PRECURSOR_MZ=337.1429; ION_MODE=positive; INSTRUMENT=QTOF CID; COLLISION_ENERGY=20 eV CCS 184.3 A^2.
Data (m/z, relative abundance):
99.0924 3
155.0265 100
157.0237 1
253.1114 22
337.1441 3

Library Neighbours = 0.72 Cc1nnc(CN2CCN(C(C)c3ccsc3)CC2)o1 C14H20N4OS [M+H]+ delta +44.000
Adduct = [M+H]+
Formula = C16H21ClN4O2
Groups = methoxy, tertiary amine, benzene ring, piperazine, aryl chloride
Smiles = COc1ccc(CN2CCN(C)C(c3nc(C)no3)C2)cc1Cl
